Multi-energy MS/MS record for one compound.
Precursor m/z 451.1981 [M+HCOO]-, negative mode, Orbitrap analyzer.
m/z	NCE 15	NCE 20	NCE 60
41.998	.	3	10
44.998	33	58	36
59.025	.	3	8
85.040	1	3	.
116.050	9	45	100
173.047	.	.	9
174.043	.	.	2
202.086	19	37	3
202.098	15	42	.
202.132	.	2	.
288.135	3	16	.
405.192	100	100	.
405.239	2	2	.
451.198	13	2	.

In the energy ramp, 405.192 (C23H25N4O3-) starts as the base peak and 116.050 (C8H6N-) ends as it.
formula: C23H26N4O3
smiles: CCOc1ccc(N2CC(NC(=O)NCCn3ccc4ccccc43)CC2=O)cc1
